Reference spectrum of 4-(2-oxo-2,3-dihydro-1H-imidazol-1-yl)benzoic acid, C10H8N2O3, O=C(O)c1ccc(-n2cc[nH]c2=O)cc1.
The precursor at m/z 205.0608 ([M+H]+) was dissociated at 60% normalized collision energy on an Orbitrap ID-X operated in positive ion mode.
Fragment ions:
mz,intensity
56.0128,17
91.0538,100
95.0488,27
104.0491,26
116.0491,29
117.0570,41
118.0647,18
131.0600,61
